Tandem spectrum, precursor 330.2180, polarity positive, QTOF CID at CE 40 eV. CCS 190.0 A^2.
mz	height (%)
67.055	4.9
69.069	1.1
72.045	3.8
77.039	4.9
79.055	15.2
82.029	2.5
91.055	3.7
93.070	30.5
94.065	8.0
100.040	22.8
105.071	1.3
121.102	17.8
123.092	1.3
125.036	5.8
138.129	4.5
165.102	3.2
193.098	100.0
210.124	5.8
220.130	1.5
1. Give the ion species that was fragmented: [M+H-H2O]+
2. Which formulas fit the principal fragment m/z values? 193.098 C10H13N2O2+, 121.102 C9H13+, 94.065 C6H8N+, 93.070 C7H9+, 79.055 C6H7+
3. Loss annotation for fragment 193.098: C9H15N
4. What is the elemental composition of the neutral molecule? C19H29N3O3
5. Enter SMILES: O=C(CCc1nnc(C2CCCC2)o1)N1CCC2(O)CCCCC2C1
6. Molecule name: 1-(4a-hydroxy-decahydroisoquinolin-2-yl)-3-(5-cyclopentyl-1,3,4-oxadiazol-2-yl)propan-1-one
